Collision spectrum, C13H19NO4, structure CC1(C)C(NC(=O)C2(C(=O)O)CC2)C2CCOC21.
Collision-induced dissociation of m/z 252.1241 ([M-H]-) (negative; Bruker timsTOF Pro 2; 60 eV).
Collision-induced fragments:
(69.0361,74) C4H5O- / (71.0508,100) C4H7O- / (84.0452,999) C4H6NO- / (93.0336,129) C6H5O- / (111.0824,129) C7H11O- / (136.0745,70) / (138.0923,170) C8H12NO- / (146.0622,119) C9H8NO- / (163.1230,24) / (174.0931,123) C11H12NO-
CCS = 161.6
